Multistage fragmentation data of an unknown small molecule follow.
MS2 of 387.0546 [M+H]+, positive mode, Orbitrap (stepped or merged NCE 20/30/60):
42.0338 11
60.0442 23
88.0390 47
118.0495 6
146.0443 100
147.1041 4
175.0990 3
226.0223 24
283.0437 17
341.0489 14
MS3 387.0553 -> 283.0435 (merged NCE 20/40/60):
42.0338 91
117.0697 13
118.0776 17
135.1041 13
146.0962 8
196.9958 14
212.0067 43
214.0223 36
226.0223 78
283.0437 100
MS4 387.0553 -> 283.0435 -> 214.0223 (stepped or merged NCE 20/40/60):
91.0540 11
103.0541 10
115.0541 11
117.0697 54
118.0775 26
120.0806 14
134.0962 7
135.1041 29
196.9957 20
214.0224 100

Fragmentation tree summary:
C15H20BrN2O5+ -(C3H4O4)-> C12H16BrN2O+ -(C3H3NO)-> C9H13BrN+
Elemental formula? C15H19BrN2O5. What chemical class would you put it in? Organic acids and derivatives > Carboxylic acids and derivatives > Amino acids, peptides, and analogues. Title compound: Mebrofenin. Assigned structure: Cc1cc(C)c(NC(=O)CN(CC(=O)O)CC(=O)O)c(C)c1Br.
